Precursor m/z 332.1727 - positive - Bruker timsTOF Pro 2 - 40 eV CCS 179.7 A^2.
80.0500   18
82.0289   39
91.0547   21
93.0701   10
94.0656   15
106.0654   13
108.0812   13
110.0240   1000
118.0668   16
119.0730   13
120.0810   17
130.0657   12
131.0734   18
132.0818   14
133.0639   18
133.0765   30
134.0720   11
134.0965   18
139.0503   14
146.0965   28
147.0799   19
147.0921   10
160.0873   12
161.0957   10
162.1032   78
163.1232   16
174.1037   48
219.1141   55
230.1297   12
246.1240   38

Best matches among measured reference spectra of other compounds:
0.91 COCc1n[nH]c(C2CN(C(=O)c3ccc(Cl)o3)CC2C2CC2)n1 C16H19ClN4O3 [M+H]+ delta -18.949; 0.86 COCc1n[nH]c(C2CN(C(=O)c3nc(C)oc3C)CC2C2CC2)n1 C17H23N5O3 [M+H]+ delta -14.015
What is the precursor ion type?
[M+H]+
What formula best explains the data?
C16H21N5O3
Which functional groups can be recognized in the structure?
amide; methoxy; pyrrolidine
SMILES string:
COCc1n[nH]c(C2CN(C(=O)c3coc(C)n3)CC2C2CC2)n1
